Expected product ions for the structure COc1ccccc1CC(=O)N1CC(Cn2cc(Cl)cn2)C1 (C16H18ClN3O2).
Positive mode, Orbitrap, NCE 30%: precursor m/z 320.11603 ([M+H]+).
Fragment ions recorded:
- 70.06505;4% C4H8N+
- 93.06986;2% C7H9+
- 115.00574;2% C4H4ClN2+
- 121.06477;99% C8H9O+
- 143.03706;4% C6H8ClN2+
- 150.09142;2% C9H12NO+
- 155.03700;33% C7H8ClN2+
- 172.06375;23% C7H11ClN3+
- 173.04774;100%
- 198.04314;2% C8H9ClN3O+
- 218.11777;24% C13H16NO2+
- 320.11612;55% C16H19ClN3O2+
